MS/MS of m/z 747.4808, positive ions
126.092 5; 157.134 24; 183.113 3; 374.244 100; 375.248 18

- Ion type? [2M+H]+
- Neutral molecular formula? C21H31N3O3
- Molecular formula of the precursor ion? C42H63N6O6+
- Write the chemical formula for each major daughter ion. 374.244 C21H32N3O3+; 157.134 C8H17N2O+; 126.092 C7H12NO+
- Compound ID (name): N-{[1-(2-methoxyphenyl)cyclobutyl]methyl}-4-[(methylcarbamoyl)methyl]piperidine-1-carboxamide
- Structure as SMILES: CNC(=O)CC1CCN(C(=O)NCC2(c3ccccc3OC)CCC2)CC1
- Which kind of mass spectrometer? Bruker timsTOF Pro 2
- CE: 40 eV
- CCS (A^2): 269.8
